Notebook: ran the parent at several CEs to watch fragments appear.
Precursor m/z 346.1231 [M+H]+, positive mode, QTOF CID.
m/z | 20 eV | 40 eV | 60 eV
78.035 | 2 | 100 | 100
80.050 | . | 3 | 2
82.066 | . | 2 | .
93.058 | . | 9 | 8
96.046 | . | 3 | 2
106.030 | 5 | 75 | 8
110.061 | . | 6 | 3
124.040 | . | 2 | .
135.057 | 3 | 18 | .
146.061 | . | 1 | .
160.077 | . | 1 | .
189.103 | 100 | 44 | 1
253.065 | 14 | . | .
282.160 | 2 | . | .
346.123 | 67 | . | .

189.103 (C11H13N2O+) dominates at low energy and 78.035 (C5H4N+) at high energy.
So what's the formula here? C17H19N3O3S. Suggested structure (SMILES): O=C(c1ccccn1)N1CCCC(S(=O)(=O)Nc2ccccc2)C1.
